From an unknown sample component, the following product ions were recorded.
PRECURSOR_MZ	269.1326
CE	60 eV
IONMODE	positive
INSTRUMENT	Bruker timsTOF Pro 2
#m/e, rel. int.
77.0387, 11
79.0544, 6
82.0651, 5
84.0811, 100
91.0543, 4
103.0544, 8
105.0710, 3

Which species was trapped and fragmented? [M+H]+
Assigned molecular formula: C13H20N2O2S
Structural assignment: CCc1ccccc1S(=O)(=O)NC1CCCNC1
